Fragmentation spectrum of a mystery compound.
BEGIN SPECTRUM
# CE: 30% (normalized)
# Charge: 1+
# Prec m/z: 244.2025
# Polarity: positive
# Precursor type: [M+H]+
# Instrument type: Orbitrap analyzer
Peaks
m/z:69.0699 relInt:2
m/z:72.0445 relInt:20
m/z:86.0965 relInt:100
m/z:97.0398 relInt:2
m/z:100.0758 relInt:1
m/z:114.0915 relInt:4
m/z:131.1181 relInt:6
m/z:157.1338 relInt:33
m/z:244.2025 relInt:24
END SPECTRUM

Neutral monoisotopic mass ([M+H]+): 244.2025 - 1.0073 = 243.1952 Da
Candidate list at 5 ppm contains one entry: C12H25N3O2 (+2.2 ppm, RDBE 2).
Diagnostic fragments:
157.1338 C8H17N2O+, loss of morpholine (C4H9NO)
131.1181 C6H15N2O+, loss of C6H11NO
114.0915 C6H12NO+, loss of C6H14N2O
86.0965 C5H12N+, loss of C7H14N2O2; leucine/isoleucine immonium
72.0445 C3H6NO+, loss of C9H20N2O
Q: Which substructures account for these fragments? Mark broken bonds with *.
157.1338 *CCNC(=O)C(N)C(C)CC
86.0965 *C(N)C(C)CC
72.0445 *CCNC(*)=O
Match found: C12H25N3O2 / CCC(C)C(N)C(=O)NCCN1CCOCC1
